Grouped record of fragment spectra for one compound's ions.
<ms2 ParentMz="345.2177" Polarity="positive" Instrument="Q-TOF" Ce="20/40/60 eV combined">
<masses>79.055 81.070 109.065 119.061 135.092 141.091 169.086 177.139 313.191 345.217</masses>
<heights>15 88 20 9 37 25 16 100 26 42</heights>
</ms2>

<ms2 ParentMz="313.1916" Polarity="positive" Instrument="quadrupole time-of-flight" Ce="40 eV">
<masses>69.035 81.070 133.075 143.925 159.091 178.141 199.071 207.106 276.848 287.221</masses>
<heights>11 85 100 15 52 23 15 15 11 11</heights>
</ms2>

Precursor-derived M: 344.2104 from 345.2177 as [M+H]+, 344.2105 from 313.1916 as [M+H-CH3OH]+.
- Which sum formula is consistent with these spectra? C20H28N2O3
- Top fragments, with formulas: from the [M+H]+ precursor, 313.191 C19H25N2O2+; 177.139 C11H17N2+; 141.091 C8H13O2+; 135.092 C8H11N2+; 81.070 C6H9+
- Annotation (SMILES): N1(C)CCC(C)N(C(=O)C2CCC(C(=O)OC)CC2)c2ccccc21
